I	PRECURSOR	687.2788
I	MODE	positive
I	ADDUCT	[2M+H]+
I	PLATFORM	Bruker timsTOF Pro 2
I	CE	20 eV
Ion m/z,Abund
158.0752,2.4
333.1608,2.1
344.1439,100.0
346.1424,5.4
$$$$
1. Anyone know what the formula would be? C18H21N3O2S
2. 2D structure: CC(C)c1nnc(CNC(=O)C2CC23CCOc2ccccc23)s1
